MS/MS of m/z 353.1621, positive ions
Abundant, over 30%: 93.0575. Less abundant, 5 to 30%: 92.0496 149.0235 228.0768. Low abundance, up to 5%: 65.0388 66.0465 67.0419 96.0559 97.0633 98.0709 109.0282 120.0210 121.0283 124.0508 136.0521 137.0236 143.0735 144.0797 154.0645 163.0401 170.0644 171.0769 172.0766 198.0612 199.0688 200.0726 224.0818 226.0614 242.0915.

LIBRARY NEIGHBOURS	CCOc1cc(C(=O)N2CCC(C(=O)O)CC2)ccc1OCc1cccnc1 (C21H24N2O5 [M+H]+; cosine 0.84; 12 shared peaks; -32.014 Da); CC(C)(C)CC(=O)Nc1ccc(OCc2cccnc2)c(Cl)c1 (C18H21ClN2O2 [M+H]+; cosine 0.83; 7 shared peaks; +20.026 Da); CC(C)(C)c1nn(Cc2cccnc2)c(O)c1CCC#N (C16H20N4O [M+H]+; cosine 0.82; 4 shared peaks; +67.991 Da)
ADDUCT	[M+H]+
CANDIDATE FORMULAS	C19H20N4O3 (+3.6 ppm), C19H20F4N2 (-4.1 ppm), C19H23ClF2N2 (+8.6 ppm); 56 CHNOPSFCl formulas within 10 ppm
FORMULA	C19H20N4O3
FRAGMENTS	228.0768 C12H10N3O2+, 226.0614 C12H8N3O2+, 124.0508 C5H6N3O+, 93.0575 C6H7N+, 92.0496 C6H6N+
SMILES	c1cc(COc2ccc(C(=O)Nc3ccn(C)n3)cc2OCC)ccn1
INSTRUMENT	Bruker timsTOF Pro 2
COLLISION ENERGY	60 eV
CCS	195.1
